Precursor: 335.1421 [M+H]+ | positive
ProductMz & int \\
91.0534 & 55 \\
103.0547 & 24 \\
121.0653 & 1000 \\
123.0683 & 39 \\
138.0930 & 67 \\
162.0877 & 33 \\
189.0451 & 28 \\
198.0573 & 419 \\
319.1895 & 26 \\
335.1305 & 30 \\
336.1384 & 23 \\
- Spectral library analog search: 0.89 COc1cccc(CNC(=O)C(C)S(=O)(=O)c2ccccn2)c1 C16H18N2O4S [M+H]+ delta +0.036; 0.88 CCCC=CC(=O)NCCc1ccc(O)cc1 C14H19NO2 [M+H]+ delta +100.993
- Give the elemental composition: C17H22N2O3S
- Key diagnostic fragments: 91.0534 = benzyl/tropylium
- Assigned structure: CNS(=O)(=O)c1cccc(C(C)NCc2cccc(OC)c2)c1
- MS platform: Bruker timsTOF Pro 2
- Collision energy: 20 eV
- Collision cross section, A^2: 183.7
